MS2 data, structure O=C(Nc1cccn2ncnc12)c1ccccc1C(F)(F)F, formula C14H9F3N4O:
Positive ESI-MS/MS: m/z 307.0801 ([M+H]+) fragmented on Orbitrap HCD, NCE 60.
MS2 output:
m/z: 82.0286, 93.0446, 145.0260, 173.0210, 219.0668, 220.0745, 267.0677, 289.0698
Relative intensity: 20, 17, 54, 67, 17, 53, 18, 100
ion: -, -, C7H4F3+, C8H4F3O+, C13H7N4+, C13H8N4+, C14H8FN4O+, C14H8F3N4+
